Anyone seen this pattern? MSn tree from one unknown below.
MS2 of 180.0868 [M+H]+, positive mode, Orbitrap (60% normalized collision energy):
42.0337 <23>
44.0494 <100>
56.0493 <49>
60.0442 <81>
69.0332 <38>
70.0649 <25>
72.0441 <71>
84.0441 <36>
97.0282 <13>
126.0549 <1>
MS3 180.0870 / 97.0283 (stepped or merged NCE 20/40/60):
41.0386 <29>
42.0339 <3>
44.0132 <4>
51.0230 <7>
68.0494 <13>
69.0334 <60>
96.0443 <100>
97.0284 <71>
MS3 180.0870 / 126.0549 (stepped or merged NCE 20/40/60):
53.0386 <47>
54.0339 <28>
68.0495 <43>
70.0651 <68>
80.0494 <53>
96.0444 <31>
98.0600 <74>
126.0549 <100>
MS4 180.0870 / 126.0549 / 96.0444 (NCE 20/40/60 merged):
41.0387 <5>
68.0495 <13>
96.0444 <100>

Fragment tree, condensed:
C6H14NO5+, minus CH9NO3 gives C5H5O2+
C6H14NO5+, minus H6O3 gives C6H8NO2+, minus CH2O gives C5H6NO+
Question: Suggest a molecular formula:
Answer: C6H13NO5
Question: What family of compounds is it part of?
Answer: Organic oxygen compounds > Organooxygen compounds > Carbohydrates and carbohydrate conjugates
Question: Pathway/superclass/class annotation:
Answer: Carbohydrates / Aminosugars and aminoglycosides / Aminosugars
Question: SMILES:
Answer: OC(C(O)CO)C(O)C(N)C=O
